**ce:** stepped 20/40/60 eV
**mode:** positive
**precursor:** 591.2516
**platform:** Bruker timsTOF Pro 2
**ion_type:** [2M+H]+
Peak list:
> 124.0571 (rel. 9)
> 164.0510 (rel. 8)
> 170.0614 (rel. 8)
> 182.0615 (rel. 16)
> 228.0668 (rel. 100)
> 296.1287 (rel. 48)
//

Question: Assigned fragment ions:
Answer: 296.1287 C15H19FNO4+, 228.0668 C10H11FNO4+, 182.0615 C9H9FNO2+
Question: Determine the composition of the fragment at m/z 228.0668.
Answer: C10H11FNO4+
Question: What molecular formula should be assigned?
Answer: C15H18FNO4
Question: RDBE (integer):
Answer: 7
Question: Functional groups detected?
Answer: carboxylic acid, amide, benzene ring, aryl fluoride
Question: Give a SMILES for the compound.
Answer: O=C(O)Cc1ccc(NC(=O)COC2CCCC2)cc1F
